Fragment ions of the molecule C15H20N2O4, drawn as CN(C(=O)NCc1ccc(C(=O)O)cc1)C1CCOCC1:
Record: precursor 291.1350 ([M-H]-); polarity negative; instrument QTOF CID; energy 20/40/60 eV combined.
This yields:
INTENSE: [291.135	247.146]
MODERATE: [157.098	176.035]
CCS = 186.3
